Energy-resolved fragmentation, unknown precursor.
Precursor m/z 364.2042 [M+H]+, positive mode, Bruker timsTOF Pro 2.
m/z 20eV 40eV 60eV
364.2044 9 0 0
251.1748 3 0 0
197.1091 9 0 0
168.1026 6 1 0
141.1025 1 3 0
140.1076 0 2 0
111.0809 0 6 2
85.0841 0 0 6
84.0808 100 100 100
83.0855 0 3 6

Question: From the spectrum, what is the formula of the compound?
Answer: C19H26FN3O3
Question: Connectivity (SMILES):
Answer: O=C(CC1CCCC1)NCC(=O)N1CCCC(Oc2ncccc2F)C1
